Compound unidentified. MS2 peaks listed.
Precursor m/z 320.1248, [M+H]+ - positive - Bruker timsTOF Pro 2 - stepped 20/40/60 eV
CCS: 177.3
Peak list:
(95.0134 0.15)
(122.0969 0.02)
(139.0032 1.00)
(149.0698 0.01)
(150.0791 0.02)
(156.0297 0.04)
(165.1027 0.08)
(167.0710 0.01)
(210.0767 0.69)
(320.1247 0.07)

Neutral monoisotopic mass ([M+H]+): 320.1248 - 1.0073 = 319.1175 Da
For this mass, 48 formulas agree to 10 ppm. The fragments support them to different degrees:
C12H18FN3O6 -1.4 ppm, 100%
C15H17N3O5 +2.2 ppm, 100%
C13H22NO6P -3.0 ppm, 100%
Tie-break: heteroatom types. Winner C15H17N3O5 (+2.2 ppm, RDBE 9); runner-up C12H18FN3O6 needs more element kinds.
Subformula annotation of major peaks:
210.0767 C10H12NO4+, loss of C5H6N2O
165.1027 C9H13N2O+, loss of C6H5NO4
156.0297 C6H6NO4+, loss of C9H12N2O
139.0032 C6H3O4+, loss of C9H15N3O
95.0134 C5H3O2+, loss of C10H15N3O3
Suggested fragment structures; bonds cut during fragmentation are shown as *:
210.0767 *C(NC(=O)c1ccc(C(=O)O)o1)C(C)C
165.1027 *C(c1nc(C2CC2)no1)C(C)C
156.0297 *NC(=O)c1ccc(C(=O)O)o1
139.0032 *C(=O)c1ccc(C(=O)O)o1
The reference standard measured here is 5-{[1-(3-cyclopropyl-1,2,4-oxadiazol-5-yl)-2-methylpropyl]carbamoyl}furan-2-carboxylic acid, C15H17N3O5, CC(C)C(NC(=O)c1ccc(C(=O)O)o1)c1nc(C2CC2)no1.
